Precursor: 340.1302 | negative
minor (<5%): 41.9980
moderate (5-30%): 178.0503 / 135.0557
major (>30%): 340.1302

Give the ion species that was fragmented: [M-H]-. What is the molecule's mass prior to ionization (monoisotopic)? 341.1376. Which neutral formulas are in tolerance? C10H20F5N3O4 (+0.2 ppm), C18H19N3O4 (-0.2 ppm), C12H20N7O3P (+2.8 ppm), C15H20FN3O5 (-3.6 ppm), C19H20FN3S (+3.8 ppm); 29 CHNOPSFCl formulas within 5 ppm. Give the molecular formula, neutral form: C18H19N3O4. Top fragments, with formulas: 178.0503 C9H8NO3-; 135.0557 C7H7N2O-. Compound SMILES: Cc1ccc(C(=O)NCCNC(=O)c2ccc3c(c2)OCCO3)cn1. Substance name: N-{2-[(2,3-dihydro-1,4-benzodioxin-6-ylcarbonyl)amino]ethyl}-6-methylpyridine-3-carboxamide. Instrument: Orbitrap ID-X. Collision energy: NCE 20.
